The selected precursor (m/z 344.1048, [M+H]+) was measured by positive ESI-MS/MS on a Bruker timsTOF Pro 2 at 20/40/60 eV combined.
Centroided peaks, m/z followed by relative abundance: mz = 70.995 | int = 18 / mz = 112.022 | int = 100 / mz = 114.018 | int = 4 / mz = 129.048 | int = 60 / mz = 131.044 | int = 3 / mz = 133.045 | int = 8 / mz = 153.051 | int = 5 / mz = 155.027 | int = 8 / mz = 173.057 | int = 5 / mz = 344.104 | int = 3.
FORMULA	C15H16F3N3OS
SMILES	C(=O)(NCc1csc(C)n1)NC(C)c1ccccc1C(F)(F)F
